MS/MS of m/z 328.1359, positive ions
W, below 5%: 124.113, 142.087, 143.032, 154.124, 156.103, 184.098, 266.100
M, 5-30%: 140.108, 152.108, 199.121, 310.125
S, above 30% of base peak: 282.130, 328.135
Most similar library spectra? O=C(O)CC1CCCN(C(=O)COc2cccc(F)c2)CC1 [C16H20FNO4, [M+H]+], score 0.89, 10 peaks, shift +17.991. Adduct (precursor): [M+H]+. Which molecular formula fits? C16H19F2NO4. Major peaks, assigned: 310.125 C16H18F2NO3+; 282.130 C15H18F2NO2+; 199.121 C10H17NO3+; 156.103 C8H14NO2+; 140.108 C8H14NO+. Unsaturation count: 7. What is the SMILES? O=C(O)CC1CCCN(C(=O)COc2ccc(F)cc2F)CC1. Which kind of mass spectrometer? Bruker timsTOF Pro 2. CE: 20 eV. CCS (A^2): 173.4.
